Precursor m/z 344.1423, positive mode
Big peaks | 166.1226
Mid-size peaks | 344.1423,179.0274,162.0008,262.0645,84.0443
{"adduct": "[M+H]+", "candidate_formulas": "C17H23ClFNO3 (-0.1 ppm), C18H21N3O2S (-1.2 ppm), C9H23FN7O2PS (-1.6 ppm), C26H17N (-3.1 ppm), C10H20ClF2N7O2 (+4.4 ppm); 28 CHNOPSFCl formulas within 5 ppm", "formula": "C18H21N3O2S", "smiles": "O=C(NC1CC(=O)N(C2CCCCC2)C1)c1cnc2ccsc2c1", "name": "N-(1-cyclohexyl-5-oxopyrrolidin-3-yl)thieno[3,2-b]pyridine-6-carboxamide", "instrument": "Orbitrap ID-X", "collision_energy": "NCE 20"}
